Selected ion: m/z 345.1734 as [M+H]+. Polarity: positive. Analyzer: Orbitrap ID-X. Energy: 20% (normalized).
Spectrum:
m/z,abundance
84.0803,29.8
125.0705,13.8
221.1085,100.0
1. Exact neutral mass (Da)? 344.1649
2. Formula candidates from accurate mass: C12H27Cl2FN6 (+0.9 ppm), C14H29FO6S (-2.2 ppm), C12H23F3N4O4 (-3.0 ppm), C18H21FN4O2 (+3.7 ppm); 26 CHNOPSFCl formulas within 5 ppm
3. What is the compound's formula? C18H21FN4O2
4. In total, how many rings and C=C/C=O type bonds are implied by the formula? 10
5. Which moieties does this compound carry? urea; benzene ring; piperidine; pyrimidine; aryl fluoride
6. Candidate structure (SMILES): Cc1cc(OC2CCCN(C(=O)Nc3ccc(F)cc3)C2)nc(C)n1
